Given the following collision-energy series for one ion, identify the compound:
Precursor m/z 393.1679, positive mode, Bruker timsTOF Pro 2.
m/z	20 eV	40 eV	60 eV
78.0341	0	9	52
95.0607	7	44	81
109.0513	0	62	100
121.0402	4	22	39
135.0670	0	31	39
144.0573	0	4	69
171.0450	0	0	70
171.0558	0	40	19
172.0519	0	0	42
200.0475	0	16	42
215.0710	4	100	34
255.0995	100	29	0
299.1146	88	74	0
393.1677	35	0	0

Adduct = [M+H]+
Fragments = 299.1146 C15H15N4O3+, 255.0995 C12H11N6O+, 215.0710 C13H11O3+, 172.0519 C9H6N3O+, 171.0558 C10H7N2O+, 144.0573 C8H6N3+, 135.0670 C6H7N4+, 121.0402 C6H5N2O+
Formula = C20H20N6O3
Name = 7-(3,4-dimethoxyphenyl)-5-methyl-N-(pyridin-2-yl)-4H,7H-[1,2,4]triazolo[1,5-a]pyrimidine-6-carboxamide
Smiles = COc1ccc(C2C(C(=O)Nc3ccccn3)=C(C)Nc3ncnn32)cc1OC
